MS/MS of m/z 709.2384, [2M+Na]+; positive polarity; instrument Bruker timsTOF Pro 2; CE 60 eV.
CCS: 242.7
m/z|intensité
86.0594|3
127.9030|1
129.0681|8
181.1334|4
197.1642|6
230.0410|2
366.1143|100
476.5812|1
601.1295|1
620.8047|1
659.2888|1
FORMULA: C19H21NO3S
PRECURSOR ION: C38H42N2NaO6S2+
FRAGMENTS: 366.1143 C19H21NNaO3S+
SMILES: CCS(=O)(=O)c1cccc(C(=O)N(C)C2Cc3ccccc3C2)c1
